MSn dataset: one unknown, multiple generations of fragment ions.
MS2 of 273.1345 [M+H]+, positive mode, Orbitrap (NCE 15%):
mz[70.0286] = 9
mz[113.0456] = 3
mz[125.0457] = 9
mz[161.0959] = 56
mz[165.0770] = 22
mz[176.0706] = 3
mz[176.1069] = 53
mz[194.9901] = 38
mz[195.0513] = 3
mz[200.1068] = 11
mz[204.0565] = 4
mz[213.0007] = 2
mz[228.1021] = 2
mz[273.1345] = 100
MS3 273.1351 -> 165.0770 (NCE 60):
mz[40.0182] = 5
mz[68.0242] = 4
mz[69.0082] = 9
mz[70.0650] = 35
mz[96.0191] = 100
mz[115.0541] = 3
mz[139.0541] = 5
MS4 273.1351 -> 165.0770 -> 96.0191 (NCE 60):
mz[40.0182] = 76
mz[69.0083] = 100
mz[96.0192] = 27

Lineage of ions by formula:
C14H17N4O2+ -(C7H8O)-> C7H9N4O+ -(C4H7N)-> C3H2N3O+
Q: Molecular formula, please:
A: C14H16N4O2
Q: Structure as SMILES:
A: COc1ccc(C2CCN(C(=O)c3cn[nH]n3)C2)cc1
